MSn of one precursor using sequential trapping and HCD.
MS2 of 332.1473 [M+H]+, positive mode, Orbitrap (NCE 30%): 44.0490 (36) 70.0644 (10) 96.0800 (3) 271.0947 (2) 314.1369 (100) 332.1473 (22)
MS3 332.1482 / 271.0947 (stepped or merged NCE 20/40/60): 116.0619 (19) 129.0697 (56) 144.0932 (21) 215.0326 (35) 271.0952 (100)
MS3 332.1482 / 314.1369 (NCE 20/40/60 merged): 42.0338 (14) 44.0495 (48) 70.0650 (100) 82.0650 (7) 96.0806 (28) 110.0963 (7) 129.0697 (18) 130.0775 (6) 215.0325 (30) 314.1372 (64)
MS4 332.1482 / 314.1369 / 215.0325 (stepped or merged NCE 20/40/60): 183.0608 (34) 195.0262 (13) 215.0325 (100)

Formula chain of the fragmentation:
C19H23FNOS+, minus C2H7NO gives C17H16FS+
C19H23FNOS+, minus H2O gives C19H21FNS+, minus C6H13N gives C13H8FS+
Q: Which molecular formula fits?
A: C19H22FNOS
Q: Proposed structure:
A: CN1CCC(C(O)c2ccccc2Sc2ccccc2F)CC1
